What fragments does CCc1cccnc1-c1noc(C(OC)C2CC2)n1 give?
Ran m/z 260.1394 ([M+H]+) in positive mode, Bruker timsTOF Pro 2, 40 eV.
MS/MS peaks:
85.0660; 100 | 104.0503; 11 | 106.0658; 17 | 118.0533; 4 | 131.0614; 35 | 133.0637; 5 | 133.0773; 6 | 148.0877; 12 | 168.0687; 9 | 170.0717; 7 | 174.0671; 6 | 184.0881; 5
Collision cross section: 162.8
